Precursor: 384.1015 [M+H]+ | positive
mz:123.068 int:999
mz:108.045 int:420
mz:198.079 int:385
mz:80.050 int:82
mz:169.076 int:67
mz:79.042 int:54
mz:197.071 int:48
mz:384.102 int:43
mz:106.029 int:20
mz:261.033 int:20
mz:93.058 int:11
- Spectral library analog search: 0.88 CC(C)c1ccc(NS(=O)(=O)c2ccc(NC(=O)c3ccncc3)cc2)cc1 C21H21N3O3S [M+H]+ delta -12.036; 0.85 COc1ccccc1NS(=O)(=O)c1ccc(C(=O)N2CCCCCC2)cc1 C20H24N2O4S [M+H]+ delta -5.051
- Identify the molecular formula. C19H17N3O4S
- Exercise: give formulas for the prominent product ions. 123.068 C7H9NO+, 108.045 C6H6NO+, 80.050 C5H6N+
- Translate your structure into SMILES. S(=O)(=O)(Nc1ccccc1OC)c1ccc(NC(=O)c2ccncc2)cc1
- Which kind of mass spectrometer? Bruker timsTOF Pro 2
- Collision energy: stepped 20/40/60 eV
- CCS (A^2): 187.2
